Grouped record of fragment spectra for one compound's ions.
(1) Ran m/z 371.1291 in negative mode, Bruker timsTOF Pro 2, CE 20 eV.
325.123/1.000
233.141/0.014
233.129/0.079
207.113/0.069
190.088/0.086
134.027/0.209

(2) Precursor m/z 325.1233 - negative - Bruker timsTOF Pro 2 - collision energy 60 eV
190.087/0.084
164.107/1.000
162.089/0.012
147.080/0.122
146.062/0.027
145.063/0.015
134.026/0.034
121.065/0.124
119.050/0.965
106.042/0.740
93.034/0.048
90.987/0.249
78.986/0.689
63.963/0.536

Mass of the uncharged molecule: 326.1309 from 371.1291 as [M+HCOO]-, 326.1306 from 325.1233 as [M-H]-.
1. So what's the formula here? C15H22N2O4S
2. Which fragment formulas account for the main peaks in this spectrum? from the [M+HCOO]- precursor, 325.123 C15H21N2O4S-, 233.129 C13H17N2O2-, 207.113 C11H15N2O2-, 190.088 C11H12NO2-, 134.027 C4H8NO2S-
3. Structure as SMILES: C1CN(C(=O)NC(C)CCc2ccc(O)cc2)CCS1(=O)=O
